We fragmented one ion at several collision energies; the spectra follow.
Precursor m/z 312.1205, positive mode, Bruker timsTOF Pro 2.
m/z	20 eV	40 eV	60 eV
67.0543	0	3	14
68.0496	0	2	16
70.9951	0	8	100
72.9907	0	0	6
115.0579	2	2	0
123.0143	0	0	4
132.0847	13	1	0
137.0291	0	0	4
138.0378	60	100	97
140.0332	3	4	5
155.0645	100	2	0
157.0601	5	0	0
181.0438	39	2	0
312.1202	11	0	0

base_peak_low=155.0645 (C7H11N2S+); base_peak_high=70.9951 (C3H3S+)
Which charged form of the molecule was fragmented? [M+H]+
What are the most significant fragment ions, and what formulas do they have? 181.0438 C8H9N2OS+, 155.0645 C7H11N2S+, 138.0378 C7H8NS+, 132.0847 C6H14NS+, 70.9951 C3H3S+, 68.0496 C4H6N+, 67.0543 C5H7+
Molecular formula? C14H21N3OS2
Can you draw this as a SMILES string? c1(C2CC2)nc(CNC(=O)NC2CCC(SC)C2)cs1
